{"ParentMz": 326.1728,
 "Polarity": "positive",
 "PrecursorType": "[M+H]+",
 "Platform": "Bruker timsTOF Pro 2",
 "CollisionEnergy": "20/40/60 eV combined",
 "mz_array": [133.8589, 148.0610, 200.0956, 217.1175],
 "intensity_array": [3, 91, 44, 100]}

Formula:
C16H19N7O
Annotated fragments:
217.1175 C10H13N6+, 148.0610 C6H6N5+
RDB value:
11
Structure, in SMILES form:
Cc1ncccc1OC1CCN(c2nc(N)c3cnn(C)c3n2)C1
